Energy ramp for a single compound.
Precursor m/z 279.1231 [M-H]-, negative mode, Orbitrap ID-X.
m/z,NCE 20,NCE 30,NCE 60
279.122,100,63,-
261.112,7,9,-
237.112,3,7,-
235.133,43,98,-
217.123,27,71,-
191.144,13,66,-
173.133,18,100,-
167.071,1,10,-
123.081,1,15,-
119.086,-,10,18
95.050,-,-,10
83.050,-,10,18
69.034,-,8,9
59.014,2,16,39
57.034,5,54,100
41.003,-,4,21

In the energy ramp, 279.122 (C15H19O5-) starts as the base peak and 57.034 (C3H5O-) ends as it.
Question: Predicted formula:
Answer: C15H20O5
Question: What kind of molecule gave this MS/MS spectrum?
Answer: Prenol lipids / Terpene lactones
Question: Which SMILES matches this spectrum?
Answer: C=C1C(=O)OC2C1CCC(C)C1(CCC(=O)O1)C2(C)O
Question: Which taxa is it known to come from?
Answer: Ambrosia tenuifolia, Ambrosia confertiflora, Ambrosia cordifolia and 4 more
